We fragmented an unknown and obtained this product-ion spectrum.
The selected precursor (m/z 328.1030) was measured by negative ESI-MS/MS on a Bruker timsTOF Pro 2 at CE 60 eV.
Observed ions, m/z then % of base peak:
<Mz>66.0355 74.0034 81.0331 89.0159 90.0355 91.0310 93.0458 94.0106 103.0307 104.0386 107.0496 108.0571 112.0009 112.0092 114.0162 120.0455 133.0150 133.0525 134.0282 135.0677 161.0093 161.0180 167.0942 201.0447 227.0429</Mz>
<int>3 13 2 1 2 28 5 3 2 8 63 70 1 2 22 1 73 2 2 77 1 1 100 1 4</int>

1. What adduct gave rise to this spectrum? [M-H]-
2. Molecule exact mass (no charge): 329.1100
3. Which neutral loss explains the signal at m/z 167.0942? C6H2F3NO
4. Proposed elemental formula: C13H14F3N5O2
5. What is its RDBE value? 8
6. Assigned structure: COC1CN(C(=O)c2c[nH]c(C(F)(F)F)c2)CC1c1c[nH]nn1
